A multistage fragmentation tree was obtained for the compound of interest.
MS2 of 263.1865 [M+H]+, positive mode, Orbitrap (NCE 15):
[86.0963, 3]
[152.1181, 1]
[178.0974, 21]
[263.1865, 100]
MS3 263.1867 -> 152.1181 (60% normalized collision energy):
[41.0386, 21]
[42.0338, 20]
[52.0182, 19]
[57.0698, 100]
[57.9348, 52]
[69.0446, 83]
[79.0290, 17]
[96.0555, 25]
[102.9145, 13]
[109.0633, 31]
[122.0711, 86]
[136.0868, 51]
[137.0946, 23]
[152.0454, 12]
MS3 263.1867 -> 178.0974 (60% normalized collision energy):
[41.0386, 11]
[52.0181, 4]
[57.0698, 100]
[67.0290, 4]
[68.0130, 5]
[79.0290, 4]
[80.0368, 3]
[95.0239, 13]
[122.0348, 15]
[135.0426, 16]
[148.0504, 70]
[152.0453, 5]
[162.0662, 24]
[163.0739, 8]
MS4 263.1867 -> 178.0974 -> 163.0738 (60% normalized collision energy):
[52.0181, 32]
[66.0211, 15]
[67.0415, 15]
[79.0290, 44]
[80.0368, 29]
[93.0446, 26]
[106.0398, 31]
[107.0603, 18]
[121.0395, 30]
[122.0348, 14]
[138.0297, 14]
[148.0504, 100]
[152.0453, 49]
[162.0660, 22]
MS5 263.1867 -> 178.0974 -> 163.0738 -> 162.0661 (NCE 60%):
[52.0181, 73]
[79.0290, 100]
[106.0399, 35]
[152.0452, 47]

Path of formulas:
C14H23N4O+ -(C6H9NO)-> C8H14N3+
C14H23N4O+ -(C5H11N)-> C9H12N3O+ -(CH3)-> C8H9N3O+ -(H)-> C8H8N3O+
Q: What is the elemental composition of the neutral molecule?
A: C14H22N4O
Q: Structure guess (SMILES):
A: CC1CC(NC(=O)Nc2cnc(C(C)(C)C)nc2)C1
Q: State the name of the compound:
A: 1-(2-tert-butylpyrimidin-5-yl)-3-(3-methylcyclobutyl)urea
